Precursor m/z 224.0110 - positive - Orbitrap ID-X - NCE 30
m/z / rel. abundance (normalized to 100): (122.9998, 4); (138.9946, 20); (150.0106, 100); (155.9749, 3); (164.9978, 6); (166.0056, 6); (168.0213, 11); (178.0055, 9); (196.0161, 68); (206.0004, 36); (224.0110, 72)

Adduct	[M+H]+
Neutral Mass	223.0036
Precursor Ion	C10H7ClNO3+
Fragments	206.0004 C10H5ClNO2+; 196.0161 C9H7ClNO2+; 150.0106 C8H5ClN+
Neutral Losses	H2O (water) to 206.0004, CO (carbon monoxide) to 196.0161
Formula	C10H6ClNO3
Rdbe	8
Groups	carboxylic acid; benzene ring; aryl chloride
Smiles	c1(-c2ocnc2C(=O)O)ccccc1Cl
